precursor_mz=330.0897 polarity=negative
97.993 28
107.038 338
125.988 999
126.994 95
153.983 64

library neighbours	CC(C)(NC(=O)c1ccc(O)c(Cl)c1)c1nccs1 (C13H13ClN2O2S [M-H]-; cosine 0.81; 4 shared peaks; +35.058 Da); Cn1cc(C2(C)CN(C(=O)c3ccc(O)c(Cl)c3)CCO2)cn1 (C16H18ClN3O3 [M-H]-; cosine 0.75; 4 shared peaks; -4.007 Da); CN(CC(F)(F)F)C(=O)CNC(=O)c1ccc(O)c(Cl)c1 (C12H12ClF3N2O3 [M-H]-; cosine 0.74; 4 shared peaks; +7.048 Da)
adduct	[M-H]-
neutral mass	331.0975
formula	C18H18ClNO3
smiles	O=C(Nc1ccc(OC2CCCC2)cc1)c1ccc(O)c(Cl)c1
instrument	Bruker timsTOF Pro 2
collision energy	60 eV
ccs	191.1
